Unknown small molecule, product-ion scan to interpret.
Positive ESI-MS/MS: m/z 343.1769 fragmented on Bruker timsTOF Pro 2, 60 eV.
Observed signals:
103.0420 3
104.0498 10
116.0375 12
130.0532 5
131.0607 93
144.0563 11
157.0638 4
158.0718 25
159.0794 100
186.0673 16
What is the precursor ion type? [M+H]+
Q: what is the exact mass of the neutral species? 342.1692
State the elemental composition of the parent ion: C18H23N4O3+
Fragmentation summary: 186.0673 C10H8N3O+, 158.0718 C9H8N3+, 144.0563 C8H6N3+, 131.0607 C8H7N2+, 104.0498 C7H6N+
Which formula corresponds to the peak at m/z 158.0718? C9H8N3+
The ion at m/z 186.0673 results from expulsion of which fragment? C8H15NO2
Formula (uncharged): C18H22N4O3
RDBE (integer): 10
Which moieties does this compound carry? amide; aniline nitrogen; benzene ring; morpholine; pyrimidine
Molecule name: N-methyl-7-[3-(oxolan-2-yl)morpholine-4-carbonyl]quinazolin-4-amine
SMILES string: C1(C2CCCO2)COCCN1C(=O)c1ccc2c(NC)ncnc2c1
